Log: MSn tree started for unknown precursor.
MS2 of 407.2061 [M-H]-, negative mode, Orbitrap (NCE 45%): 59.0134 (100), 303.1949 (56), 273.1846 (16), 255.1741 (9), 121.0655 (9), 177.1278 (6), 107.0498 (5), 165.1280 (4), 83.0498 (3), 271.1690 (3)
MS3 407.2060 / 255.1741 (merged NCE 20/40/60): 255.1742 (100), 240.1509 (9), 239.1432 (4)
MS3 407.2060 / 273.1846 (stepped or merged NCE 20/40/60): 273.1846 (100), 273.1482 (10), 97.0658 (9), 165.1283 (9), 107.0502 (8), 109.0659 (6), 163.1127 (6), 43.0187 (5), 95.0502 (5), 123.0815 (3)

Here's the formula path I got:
C22H31O7-, minus C4H8O6 gives C18H23O-
C22H31O7-, minus C4H6O5 gives C18H25O2-
Question: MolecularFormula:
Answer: C22H32O7
Question: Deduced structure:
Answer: C12C(OC(C)=O)C(O)C3C(C)C4=CC(=O)OC4(O)CC3C1(C)CCCC2(C)CO
